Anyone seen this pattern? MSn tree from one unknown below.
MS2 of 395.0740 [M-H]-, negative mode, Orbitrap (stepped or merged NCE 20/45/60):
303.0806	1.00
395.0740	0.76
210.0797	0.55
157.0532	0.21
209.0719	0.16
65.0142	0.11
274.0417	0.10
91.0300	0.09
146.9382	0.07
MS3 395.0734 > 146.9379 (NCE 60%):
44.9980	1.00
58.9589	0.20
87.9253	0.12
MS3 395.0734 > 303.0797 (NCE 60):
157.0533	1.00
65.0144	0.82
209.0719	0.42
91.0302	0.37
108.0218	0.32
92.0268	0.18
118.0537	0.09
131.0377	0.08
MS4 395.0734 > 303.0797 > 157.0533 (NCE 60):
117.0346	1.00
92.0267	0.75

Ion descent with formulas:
C17H19N2O5S2- -(C2H4O2S)-> C15H15N2O3S-
Based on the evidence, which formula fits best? C17H20N2O5S2. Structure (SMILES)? CCOc1ccc(S(=O)(=O)Nc2cccc(N3CCCS3(=O)=O)c2)cc1.
